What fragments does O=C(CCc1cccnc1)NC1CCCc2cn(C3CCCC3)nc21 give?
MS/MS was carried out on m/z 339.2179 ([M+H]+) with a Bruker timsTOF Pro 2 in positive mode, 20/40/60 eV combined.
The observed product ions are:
large (over 30%): 121.0774; 189.1380 | medium (5 to 30%): 94.0659; 135.0450; 339.2169 | small (up to 5%): 104.0511; 119.0609; 171.1518
Ion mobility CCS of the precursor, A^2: 179.0
